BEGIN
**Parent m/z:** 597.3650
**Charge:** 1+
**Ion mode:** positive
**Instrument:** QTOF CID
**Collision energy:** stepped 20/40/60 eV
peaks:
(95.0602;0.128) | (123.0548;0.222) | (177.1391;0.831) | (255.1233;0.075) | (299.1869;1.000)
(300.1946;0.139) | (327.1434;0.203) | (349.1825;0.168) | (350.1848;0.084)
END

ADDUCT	[2M+H]+
FORMULA	C17H22N4O
SMILES	CC(C)C1CN(C(=O)Cc2cnn(C)c2)c2ccccc2N1
